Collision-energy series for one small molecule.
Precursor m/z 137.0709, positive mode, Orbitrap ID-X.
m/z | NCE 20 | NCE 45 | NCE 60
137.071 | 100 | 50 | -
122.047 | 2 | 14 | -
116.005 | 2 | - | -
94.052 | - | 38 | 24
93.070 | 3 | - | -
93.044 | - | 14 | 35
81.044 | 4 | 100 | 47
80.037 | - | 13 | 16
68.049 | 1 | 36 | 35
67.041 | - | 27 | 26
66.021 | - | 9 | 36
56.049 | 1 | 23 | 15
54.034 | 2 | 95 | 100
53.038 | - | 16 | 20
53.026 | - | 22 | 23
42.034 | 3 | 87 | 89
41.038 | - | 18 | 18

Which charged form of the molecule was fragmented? [M+H-H2O]+. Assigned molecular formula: C7H10N2O2. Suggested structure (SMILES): CCc1cc(C(=O)O)nn1C.
